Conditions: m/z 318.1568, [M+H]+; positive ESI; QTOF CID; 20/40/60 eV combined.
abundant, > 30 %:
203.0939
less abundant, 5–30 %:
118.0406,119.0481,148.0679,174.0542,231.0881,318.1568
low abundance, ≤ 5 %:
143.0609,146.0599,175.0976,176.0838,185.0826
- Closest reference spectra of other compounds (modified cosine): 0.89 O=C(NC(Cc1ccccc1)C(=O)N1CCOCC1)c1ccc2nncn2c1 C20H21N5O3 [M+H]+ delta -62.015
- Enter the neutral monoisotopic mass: 317.1488
- Possible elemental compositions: C15H19N5O3 (+2.3 ppm), C13H21F2N5S (+3.0 ppm), C11H23F3N3O2P (+4.8 ppm); 31 CHNOPSFCl formulas within 10 ppm
- Candidate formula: C15H19N5O3
- Main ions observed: 231.0881 C11H11N4O2+; 203.0939 C10H11N4O+; 118.0406 C6H4N3+
- Molecular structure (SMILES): CCC(NC(=O)c1ccc2nncn2c1)C(=O)N1CCOCC1
